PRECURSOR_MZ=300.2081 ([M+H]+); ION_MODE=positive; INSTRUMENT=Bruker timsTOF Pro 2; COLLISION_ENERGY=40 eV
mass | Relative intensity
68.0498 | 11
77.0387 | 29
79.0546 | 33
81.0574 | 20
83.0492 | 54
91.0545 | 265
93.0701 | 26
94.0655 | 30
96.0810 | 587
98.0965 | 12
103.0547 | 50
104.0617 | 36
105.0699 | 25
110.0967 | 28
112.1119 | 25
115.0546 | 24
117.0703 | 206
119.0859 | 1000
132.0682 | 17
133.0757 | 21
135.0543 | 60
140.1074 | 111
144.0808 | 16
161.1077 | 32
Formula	C18H25N3O
Smiles	CCc1ccccc1Cc1noc(CC2CCN(C)CC2)n1
